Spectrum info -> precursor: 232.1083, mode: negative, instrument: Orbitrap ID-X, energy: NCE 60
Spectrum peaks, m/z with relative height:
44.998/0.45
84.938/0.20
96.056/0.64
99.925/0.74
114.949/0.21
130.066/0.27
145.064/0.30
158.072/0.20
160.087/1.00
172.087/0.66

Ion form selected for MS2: [M-H]-. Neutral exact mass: 233.1164. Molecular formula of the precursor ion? C12H14N3O2-. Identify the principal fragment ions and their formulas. 172.087 C10H10N3-; 160.087 C9H10N3-; 158.072 C9H8N3-; 145.064 C8H7N3-; 44.998 CHO2-. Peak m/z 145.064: C8H7N3-. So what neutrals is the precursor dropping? C2H4O2 (acetic acid) to 172.087. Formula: C12H15N3O2. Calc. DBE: 7. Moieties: carboxylic acid, pyrazole, pyrimidine. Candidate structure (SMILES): Cc1cc2nc(C)c(CCC(=O)O)c(C)n2n1.
